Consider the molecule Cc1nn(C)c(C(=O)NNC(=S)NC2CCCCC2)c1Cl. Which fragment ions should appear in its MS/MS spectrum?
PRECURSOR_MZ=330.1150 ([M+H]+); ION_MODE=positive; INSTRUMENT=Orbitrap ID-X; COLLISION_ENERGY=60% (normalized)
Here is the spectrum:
54.0336, 2 (C3H4N+); 55.0540, 25 (C4H7+); 59.0237, 6 (CH3N2O+);
59.9900, 7 (CH2NS+); 83.0852, 29 (C6H11+); 90.0102, 4;
131.0367, 100 (C5H8ClN2+); 142.0164, 2 (C5H5ClN3+); 144.0321, 6 (C5H7ClN3+);
157.0162, 5 (C6H6ClN2O+); 172.0272, 3 (C6H7ClN3O+)
